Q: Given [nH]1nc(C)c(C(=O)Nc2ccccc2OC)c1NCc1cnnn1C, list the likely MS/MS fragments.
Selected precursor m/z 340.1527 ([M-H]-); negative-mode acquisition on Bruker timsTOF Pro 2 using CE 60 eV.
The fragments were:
intense: 107.0379 [C4H3N4-]	108.0569 [C5H6N3-]
moderate: 81.0456 [C4H5N2-]	106.0409 [C5H4N3-]	134.0247 [C7H4NO2-]	134.0364 [C6H4N3O-]	149.0474 [C6H5N4O-]	213.0780 [C11H9N4O-]	241.0730 [C12H9N4O2-]
faint: 118.0295 [C7H4NO-]	122.0355 [C5H4N3O-]	223.0618 [C12H7N4O-]
